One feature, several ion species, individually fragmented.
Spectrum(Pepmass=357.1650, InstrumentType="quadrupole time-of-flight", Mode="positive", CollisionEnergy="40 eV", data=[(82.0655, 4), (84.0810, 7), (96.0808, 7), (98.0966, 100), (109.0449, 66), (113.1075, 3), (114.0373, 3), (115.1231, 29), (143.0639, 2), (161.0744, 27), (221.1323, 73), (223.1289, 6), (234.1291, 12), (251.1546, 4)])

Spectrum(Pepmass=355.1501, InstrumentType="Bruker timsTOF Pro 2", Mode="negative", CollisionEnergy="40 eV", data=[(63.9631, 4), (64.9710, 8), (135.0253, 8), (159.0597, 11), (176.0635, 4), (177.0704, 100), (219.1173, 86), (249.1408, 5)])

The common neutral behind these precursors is 356.1577 from 357.1650 as [M+H]+; 356.1574 from 355.1501 as [M-H]-.
{"formula": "C17H25FN2O3S", "fragments": "from the [M-H]- precursor, 219.1173 C9H19N2O2S-; 177.0704 C6H13N2O2S-; 159.0597 C6H11N2OS-; 135.0253 C8H4FO-; 64.9710 HO2S-", "smiles": "CC(C)S(=O)(=O)NCC1CCCN(C(=O)Cc2cccc(F)c2)C1"}
